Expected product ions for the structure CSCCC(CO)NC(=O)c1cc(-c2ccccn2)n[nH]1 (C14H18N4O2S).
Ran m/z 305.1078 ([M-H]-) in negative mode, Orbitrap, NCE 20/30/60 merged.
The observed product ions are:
m/z	norm. int.
305.1056	94.4
257.1024	7.9
239.0920	7.8
227.0920	7.9
144.0555	100.0
112.0393	5.1
46.9954	11.9
41.9979	13.1
